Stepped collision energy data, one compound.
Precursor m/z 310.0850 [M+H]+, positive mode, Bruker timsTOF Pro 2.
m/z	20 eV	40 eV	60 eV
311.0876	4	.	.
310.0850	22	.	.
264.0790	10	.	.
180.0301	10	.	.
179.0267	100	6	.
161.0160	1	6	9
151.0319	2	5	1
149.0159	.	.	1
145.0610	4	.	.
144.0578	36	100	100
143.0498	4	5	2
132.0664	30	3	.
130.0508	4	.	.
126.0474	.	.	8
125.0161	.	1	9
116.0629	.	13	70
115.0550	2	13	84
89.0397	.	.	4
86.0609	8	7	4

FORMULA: C15H16ClNO4
SMILES: C1C(C(=O)N2CCOC(C(=O)O)C2)C1c1cccc(Cl)c1
